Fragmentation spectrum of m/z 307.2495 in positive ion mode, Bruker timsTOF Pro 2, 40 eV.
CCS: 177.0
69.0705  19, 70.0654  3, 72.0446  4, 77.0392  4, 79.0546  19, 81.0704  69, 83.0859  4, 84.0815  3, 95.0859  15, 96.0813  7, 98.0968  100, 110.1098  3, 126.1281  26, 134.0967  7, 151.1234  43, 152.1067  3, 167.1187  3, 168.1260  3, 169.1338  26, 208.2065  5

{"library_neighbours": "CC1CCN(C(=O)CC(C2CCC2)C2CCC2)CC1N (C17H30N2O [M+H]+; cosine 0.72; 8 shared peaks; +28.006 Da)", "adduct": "[M+H]+", "candidate_formulas": "C17H30N4O (+0.9 ppm), C16H34O5 (+5.2 ppm), C10H27FN10 (+5.9 ppm); 7 CHNOPSFCl formulas within 10 ppm", "formula": "C17H30N4O", "rdbe": "5", "smiles": "CC(C)=CCCC(C)NC1CCCCC1n1cc(CO)nn1"}
